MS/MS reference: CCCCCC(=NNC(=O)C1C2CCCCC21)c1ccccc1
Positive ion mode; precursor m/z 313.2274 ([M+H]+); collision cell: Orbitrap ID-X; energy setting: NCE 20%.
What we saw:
m_z <- c(104.0494, 140.1069, 174.1277, 176.1433, 204.1495, 217.1336, 313.2273)
y <- c(5, 4, 28, 4, 6, 22, 100)
ion <- c("C7H6N+", "C8H14NO+", "C12H16N+", "C12H18N+", NA, "C13H17N2O+", "C20H29N2O+")
